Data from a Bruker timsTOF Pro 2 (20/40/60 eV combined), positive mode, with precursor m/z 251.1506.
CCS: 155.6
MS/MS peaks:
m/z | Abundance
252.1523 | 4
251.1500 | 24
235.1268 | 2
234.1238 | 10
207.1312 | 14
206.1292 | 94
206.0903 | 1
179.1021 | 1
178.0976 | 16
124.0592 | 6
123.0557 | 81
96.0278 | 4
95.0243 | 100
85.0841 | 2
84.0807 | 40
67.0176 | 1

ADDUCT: [M+H]+
NEUTRAL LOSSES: H3N (ammonia) to 234.1238; CH3NO (formamide (or NH3 + CO)) to 206.1292
FORMULA: C12H18N4O2
SMILES: CCn1nccc1C(=O)N1CCCCC1C(N)=O
